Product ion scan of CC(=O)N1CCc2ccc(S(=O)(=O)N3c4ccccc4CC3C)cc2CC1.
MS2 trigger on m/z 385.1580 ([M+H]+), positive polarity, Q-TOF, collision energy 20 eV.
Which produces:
ABUNDANT, above 30% of base peak: 133.0892 385.1584
LESS ABUNDANT, 5-30%: 118.0659 132.0818 321.1967
LOW ABUNDANCE, below 5%: 279.1866
